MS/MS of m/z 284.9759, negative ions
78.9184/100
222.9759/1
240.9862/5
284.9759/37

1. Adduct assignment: [M-H]-
2. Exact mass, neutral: 285.9841
3. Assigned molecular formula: C11H11BrO4
4. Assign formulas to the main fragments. 240.9862 C10H10BrO2-; 78.9184 Br-
5. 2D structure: O=C(O)CC(CC(=O)O)c1ccccc1Br
6. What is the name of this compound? 3-(2-bromophenyl)pentanedioic acid
7. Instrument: Orbitrap ID-X
8. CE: NCE 20/30/60 merged
